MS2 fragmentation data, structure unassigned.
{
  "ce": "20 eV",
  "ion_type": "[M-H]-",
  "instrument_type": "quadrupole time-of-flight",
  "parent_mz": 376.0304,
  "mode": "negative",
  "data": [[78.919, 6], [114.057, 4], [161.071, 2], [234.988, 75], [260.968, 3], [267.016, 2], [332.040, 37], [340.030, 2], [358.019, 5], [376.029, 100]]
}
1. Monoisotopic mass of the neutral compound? 377.0375
2. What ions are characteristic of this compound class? 78.919 = bromide
3. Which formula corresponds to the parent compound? C16H16BrN3O3
4. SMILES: Cc1c(C(=O)N2CCCC2C(=O)O)cnn1-c1ccc(Br)cc1
5. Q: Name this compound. 1-[1-(4-bromophenyl)-5-methyl-1H-pyrazole-4-carbonyl]pyrrolidine-2-carboxylic acid
